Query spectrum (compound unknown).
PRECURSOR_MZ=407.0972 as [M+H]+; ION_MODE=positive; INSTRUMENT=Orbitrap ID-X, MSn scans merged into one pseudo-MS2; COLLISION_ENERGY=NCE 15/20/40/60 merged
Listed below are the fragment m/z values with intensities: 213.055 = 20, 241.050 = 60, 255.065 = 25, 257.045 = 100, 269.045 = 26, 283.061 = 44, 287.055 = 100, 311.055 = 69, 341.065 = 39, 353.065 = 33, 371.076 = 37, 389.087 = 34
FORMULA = C19H18O10
SMILES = Oc1ccc2oc3cc(O)c(C4OC(CO)C(O)C(O)C4O)c(O)c3c(=O)c2c1
NAME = Neolancerin
MAIN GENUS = Hypericum
